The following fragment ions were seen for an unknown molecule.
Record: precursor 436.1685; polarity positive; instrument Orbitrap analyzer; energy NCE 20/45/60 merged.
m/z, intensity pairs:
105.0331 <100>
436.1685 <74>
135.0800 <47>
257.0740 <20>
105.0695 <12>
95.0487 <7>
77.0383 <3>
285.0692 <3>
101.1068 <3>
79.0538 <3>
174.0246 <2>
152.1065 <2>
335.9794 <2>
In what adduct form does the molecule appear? [M+H]+. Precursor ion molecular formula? C24H26N3O3S+. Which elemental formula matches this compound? C24H25N3O3S. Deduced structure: COc1ccccc1CCNC(=O)C1CCCc2sc(NC(=O)c3ccccc3)nc21.
